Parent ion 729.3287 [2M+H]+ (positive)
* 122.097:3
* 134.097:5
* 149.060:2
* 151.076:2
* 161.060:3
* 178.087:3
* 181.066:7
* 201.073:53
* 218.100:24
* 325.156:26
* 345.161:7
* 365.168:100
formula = C19H22F2N2O3
fragments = 345.161 C19H22FN2O3+; 181.066 C10H10FO2+
smiles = COc1cc(CCNC(=O)Nc2ccc(C)cc2C)ccc1OC(F)F
instrument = Bruker timsTOF Pro 2
collision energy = stepped 20/40/60 eV
ccs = 261.6
